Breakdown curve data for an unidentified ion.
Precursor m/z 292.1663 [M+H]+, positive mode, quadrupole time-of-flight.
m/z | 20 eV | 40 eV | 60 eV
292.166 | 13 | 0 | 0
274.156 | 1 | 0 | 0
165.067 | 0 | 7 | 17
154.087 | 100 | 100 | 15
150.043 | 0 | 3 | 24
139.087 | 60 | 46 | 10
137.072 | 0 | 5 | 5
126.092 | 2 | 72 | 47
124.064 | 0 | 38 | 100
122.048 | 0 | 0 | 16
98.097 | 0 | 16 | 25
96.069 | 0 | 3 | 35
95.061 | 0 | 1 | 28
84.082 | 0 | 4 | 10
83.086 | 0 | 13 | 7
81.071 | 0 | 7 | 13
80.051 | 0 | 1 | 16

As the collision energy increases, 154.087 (C8H12NO2+) gives way to 124.064 (C6H8N2O+) as the dominant ion.
FRAGMENTS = 165.067 C8H9N2O2+, 154.087 C8H12NO2+, 150.043 C7H6N2O2+, 139.087 C7H11N2O+, 126.092 C7H12NO+, 124.064 C6H8N2O+, 122.048 C6H6N2O+, 98.097 C6H12N+
FORMULA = C15H21N3O3
SMILES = COc1ccc(NC(=O)CC2CCCCNC2=O)c(C)n1
NAME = N-(6-methoxy-2-methylpyridin-3-yl)-2-(2-oxoazepan-3-yl)acetamide
